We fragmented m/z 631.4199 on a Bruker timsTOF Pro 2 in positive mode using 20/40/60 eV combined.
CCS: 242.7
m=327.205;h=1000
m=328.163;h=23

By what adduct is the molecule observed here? [2M+Na]+
Which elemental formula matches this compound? C18H28N2O2
Identify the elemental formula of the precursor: C36H56N4NaO4+
